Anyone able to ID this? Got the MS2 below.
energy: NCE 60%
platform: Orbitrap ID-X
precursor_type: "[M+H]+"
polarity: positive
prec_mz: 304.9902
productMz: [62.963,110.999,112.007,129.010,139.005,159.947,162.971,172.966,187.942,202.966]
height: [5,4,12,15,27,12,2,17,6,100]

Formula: C11H10Cl2N2O2S
Smiles: COc1c(Cl)cc(C(=O)NC2=NCCS2)cc1Cl
